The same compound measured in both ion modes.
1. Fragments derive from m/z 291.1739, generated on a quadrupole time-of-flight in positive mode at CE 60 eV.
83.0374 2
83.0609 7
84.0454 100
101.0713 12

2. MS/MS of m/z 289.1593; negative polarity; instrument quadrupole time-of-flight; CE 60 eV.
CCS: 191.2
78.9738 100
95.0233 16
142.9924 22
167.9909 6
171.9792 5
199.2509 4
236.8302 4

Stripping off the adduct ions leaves 290.1666 from 291.1739 as [M+H]+, 290.1666 from 289.1593 as [M-H]-.
Which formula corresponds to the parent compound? C13H26N2O3S. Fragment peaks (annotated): from the [M+H]+ precursor, 101.0713 C4H9N2O+; 84.0454 C4H6NO+; 83.0609 C4H7N2+. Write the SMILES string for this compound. C(C)(C)(C)CS(=O)(=O)NC1CC(=O)N(C(C)(C)C)C1.
